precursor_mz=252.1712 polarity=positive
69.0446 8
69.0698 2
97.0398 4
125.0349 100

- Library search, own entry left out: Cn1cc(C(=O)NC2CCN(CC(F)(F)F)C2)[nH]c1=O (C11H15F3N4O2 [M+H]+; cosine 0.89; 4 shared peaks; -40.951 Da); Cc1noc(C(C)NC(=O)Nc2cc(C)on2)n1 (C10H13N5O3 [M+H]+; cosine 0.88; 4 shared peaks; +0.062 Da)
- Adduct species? [M+H]+
- Neutral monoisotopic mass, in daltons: 251.1634
- Candidate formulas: C13H21N3O2 (+2.2 ppm), C11H26NO3P (-4.4 ppm), C12H26ClNO2 (-5.1 ppm); 5 CHNOPSFCl formulas within 10 ppm
- Elemental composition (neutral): C13H21N3O2
- What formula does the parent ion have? C13H22N3O2+
- Product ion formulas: 125.0349 C5H5N2O2+; 97.0398 C4H5N2O+; 69.0446 C3H5N2+
- Assigned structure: n1(C)cc(C(=O)NC2CCC(C)(C)CC2)[nH]c1=O
- Which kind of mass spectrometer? Bruker timsTOF Pro 2
- CE: 40 eV
- CCS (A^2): 164.1
